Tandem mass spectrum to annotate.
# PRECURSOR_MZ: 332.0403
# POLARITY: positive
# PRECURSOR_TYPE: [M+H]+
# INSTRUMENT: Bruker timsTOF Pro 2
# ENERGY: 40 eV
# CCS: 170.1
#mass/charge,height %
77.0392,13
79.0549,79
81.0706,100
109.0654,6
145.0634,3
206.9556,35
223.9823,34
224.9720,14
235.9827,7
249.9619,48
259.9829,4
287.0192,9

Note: [M+H]+ assumed; M = 332.0403 - 1.0073 = 331.0330 Da.
The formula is C15H14BrN3O (+3.0 ppm, RDBE 10).
Annotated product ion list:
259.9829 C11H7BrN3+, loss of C4H8O
249.9619 C9H5BrN3O+, loss of C6H10
235.9827 C9H7BrN3+, loss of C6H8O
223.9823 C8H7BrN3+, loss of C7H8O
206.9556 C8H4BrN2+, loss of C7H11NO
109.0654 C7H9O+, loss of C8H6BrN3
81.0706 C6H9+, loss of C9H6BrN3O
79.0549 C6H7+, loss of C9H8BrN3O
77.0392 C6H5+, loss of C9H10BrN3O
Structure: C=C1CC(C)(C(=O)Nc2ccc3cc(Br)cnc3n2)C1 (C15H14BrN3O).
Isomers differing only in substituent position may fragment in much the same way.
